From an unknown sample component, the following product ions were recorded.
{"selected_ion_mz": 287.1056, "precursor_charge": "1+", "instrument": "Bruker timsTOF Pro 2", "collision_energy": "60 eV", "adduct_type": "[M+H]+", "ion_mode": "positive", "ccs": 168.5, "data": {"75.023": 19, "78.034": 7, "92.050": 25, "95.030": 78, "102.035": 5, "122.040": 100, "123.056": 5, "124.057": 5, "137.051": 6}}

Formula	C13H11FN6O
Smiles	Fc1cccc(-c2nnn(Cc3noc(C4CC4)n3)n2)c1
